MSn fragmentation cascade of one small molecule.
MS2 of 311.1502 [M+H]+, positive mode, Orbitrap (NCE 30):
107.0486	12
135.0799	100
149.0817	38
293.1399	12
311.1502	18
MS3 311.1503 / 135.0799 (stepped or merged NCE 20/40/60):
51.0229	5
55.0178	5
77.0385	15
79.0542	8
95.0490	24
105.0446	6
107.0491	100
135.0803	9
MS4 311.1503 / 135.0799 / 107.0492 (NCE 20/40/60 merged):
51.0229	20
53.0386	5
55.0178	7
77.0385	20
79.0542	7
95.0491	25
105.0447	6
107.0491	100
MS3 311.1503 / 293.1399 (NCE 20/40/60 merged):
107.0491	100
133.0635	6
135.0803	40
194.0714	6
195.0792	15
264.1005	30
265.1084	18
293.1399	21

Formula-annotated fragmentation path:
C17H19N4O2+, minus C8H8N4O gives C9H11O+, minus C2H4 gives C7H7O+
C17H19N4O2+, minus H2O gives C17H17N4O+
1. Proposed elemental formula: C17H18N4O2
2. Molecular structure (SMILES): CCOc1ccc(CC(=O)Nc2cccn3nc(C)nc23)cc1
3. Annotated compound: 2-(4-ETHOXYPHENYL)-N-{2-METHYL-[1,2,4]TRIAZOLO[1,5-A]PYRIDIN-8-YL}ACETAMIDE
